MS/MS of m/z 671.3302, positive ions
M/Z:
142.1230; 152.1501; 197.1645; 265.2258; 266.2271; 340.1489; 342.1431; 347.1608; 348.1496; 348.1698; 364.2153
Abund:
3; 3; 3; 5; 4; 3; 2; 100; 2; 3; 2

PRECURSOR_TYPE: [2M+Na]+. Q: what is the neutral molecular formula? C17H20N6O. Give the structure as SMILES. O=C(c1cccnn1)N1CC(c2nc(C3CC3)n[nH]2)C(C2CC2)C1. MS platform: Bruker timsTOF Pro 2. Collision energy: 60 eV. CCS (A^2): 258.2.
